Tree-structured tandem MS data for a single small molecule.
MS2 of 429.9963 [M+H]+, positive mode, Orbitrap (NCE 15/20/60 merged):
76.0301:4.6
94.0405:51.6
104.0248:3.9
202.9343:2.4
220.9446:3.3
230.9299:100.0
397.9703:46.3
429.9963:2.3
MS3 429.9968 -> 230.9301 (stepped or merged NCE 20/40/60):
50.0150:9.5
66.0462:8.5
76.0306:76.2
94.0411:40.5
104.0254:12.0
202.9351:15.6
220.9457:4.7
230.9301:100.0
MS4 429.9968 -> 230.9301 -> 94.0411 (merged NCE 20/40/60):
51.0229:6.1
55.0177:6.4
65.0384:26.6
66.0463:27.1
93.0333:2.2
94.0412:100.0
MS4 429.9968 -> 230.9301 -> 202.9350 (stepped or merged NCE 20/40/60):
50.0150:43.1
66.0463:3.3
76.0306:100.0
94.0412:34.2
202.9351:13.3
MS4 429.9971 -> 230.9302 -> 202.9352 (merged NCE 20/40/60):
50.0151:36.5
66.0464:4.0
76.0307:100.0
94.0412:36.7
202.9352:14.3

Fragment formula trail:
C16H17INO3S+ -(C9H13NO2S)-> C7H4IO+ -(CO)-> C6H4I+
C16H17INO3S+ -(C9H13NO2S)-> C7H4IO+ -(CO)-> C6H4I+
Neutral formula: C16H16INO3S
Molecular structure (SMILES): O(C)C(=O)c1cc(C(C)C)sc1NC(=O)c1ccccc1I
